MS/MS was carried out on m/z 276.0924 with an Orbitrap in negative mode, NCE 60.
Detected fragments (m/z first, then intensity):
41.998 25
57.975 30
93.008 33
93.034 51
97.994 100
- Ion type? [M-H]-
- Which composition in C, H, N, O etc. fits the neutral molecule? C12H15N5OS
- What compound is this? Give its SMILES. Cn1nccc1CNC(=O)c1cnc(NC2CC2)s1
